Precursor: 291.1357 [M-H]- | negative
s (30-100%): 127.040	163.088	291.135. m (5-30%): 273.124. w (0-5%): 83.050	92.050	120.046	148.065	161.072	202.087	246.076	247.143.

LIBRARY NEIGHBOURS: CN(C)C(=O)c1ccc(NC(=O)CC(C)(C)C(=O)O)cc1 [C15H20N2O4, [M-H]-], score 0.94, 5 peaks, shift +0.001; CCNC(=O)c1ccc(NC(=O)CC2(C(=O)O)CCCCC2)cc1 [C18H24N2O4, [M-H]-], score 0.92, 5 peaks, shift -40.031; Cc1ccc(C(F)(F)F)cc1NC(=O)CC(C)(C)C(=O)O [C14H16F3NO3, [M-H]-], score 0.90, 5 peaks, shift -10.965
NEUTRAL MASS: 292.1423
FORMULA: C15H20N2O4
FRAGMENTS: 273.124 C15H17N2O3-, 163.088 C9H11N2O-, 127.040 C6H7O3-
NEUTRAL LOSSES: H2O (water) to 273.124
SMILES: CN(C)C(=O)c1ccccc1NC(=O)CC(C)(C)C(=O)O
INSTRUMENT: Bruker timsTOF Pro 2
COLLISION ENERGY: 20 eV
CCS: 166.2
